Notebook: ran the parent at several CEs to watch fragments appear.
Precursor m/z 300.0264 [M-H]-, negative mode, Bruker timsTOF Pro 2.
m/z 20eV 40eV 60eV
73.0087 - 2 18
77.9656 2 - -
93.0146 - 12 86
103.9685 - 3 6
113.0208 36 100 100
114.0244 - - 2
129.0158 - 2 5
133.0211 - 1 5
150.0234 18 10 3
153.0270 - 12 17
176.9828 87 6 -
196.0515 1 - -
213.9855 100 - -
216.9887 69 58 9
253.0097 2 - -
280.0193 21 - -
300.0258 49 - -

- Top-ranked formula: C11H9F2N3O3S
- What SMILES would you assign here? O=S(=O)(Nc1nnc(C2CC2)o1)c1cccc(F)c1F
